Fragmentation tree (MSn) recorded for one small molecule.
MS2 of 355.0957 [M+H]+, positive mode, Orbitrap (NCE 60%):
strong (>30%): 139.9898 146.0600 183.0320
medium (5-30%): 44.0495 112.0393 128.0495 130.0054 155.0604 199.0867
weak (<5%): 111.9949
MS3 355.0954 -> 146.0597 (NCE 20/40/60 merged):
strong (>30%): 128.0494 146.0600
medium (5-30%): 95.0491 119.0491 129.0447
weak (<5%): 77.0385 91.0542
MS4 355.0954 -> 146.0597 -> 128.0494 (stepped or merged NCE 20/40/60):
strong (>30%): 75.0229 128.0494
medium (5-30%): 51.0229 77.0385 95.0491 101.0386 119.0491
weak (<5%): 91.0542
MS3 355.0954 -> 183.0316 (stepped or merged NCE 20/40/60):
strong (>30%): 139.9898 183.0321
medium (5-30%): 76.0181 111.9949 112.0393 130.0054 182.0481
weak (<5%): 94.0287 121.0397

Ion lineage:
C18H16ClN4O2+ -(C10H8N2O)-> C8H8ClN2O+
Formula: C18H15ClN4O2
Compound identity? N-(2-{[(2-chloro-3-pyridinyl)carbonyl]amino}ethyl)-2-quinolinecarboxamide
Report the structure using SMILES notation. O=C(NCCNC(=O)c1cccnc1Cl)c1ccc2ccccc2n1
